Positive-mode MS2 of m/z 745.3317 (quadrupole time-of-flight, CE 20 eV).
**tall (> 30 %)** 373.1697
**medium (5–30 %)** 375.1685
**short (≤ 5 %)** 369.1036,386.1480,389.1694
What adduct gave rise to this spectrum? [2M+H]+
Proposed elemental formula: C19H24N4O2S
